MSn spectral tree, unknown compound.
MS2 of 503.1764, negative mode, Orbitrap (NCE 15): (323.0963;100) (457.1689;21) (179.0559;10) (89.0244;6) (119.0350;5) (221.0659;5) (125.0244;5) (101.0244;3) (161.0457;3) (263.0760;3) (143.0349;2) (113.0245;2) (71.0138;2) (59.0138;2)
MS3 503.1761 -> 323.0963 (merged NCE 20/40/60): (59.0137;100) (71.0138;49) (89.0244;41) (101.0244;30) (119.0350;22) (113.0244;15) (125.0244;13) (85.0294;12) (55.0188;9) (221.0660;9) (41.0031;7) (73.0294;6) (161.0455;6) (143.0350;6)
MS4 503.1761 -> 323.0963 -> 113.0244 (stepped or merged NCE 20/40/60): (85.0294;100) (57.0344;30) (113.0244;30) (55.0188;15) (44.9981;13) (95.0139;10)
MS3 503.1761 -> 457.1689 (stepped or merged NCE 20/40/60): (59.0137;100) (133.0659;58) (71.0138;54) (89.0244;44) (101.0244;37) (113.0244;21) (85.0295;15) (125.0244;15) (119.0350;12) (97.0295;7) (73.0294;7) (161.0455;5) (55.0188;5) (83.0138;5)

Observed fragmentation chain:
C22H31O13- -(C10H12O3)-> C12H19O10- -(C7H14O7)-> C5H5O3-
C22H31O13- -(CH2O2)-> C21H29O11-
1. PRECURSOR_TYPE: [M+HCOO]-
2. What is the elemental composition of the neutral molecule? C21H30O11
3. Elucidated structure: C=CCc1ccc(OC2OC(COC3OC(CO)C(O)C(O)C3O)C(O)C(O)C2O)cc1
